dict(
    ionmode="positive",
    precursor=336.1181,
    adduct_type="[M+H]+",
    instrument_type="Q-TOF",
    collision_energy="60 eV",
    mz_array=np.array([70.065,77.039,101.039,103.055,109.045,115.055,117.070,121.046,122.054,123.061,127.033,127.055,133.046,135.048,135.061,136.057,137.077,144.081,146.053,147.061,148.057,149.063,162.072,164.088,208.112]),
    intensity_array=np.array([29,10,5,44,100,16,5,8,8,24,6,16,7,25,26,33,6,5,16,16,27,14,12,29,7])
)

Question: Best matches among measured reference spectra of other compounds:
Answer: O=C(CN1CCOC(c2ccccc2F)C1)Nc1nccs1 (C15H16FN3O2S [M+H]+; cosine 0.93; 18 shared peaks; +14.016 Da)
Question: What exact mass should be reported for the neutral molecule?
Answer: 335.1104
Question: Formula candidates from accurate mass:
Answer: C16H18FN3O2S (+1.3 ppm), C14H20F2NO4P (+3.1 ppm), C10H20F3N3O4S (-5.5 ppm), C13H19ClF5NO (+9.8 ppm); 68 CHNOPSFCl formulas within 10 ppm
Question: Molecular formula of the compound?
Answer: C16H18FN3O2S
Question: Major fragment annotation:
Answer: 164.088 C10H11FN+; 148.057 C9H7FN+; 136.057 C8H7FN+; 135.061 C9H8F+; 123.061 C8H8F+; 109.045 C7H6F+; 103.055 C8H7+; 70.065 C4H8N+
Question: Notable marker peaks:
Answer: 109.045 = fluorobenzyl
Question: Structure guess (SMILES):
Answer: CC(C(=O)Nc1nccs1)N1CCOC(c2ccc(F)cc2)C1
